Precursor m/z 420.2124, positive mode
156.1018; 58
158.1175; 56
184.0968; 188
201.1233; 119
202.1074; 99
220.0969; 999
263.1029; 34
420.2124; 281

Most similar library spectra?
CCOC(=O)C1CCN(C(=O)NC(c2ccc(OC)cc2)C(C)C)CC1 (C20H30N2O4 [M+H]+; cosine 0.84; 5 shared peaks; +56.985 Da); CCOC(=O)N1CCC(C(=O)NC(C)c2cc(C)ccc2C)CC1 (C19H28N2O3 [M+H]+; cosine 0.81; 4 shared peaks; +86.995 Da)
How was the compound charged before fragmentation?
[M+H]+
Which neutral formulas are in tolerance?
C13H33N5O8S (+0.3 ppm), C22H27F6N (+0.8 ppm), C21H29N3O6 (-1.2 ppm), C13H31ClFN7O5 (-1.9 ppm), C15H35Cl2N5O4 (-3.5 ppm); 50 CHNOPSFCl formulas within 5 ppm
Anyone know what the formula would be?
C21H29N3O6
Main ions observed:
263.1029 C13H15N2O4+; 220.0969 C12H14NO3+; 201.1233 C9H17N2O3+; 184.0968 C9H14NO3+; 158.1175 C8H16NO2+; 156.1018 C8H14NO2+
Hydrogen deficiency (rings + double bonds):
9
Annotated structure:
CCOC(=O)C1CCN(C(=O)NC2CC(=O)N(c3ccc(OC)c(OC)c3)C2)CC1
Instrument:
Orbitrap ID-X
CE:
NCE 20%
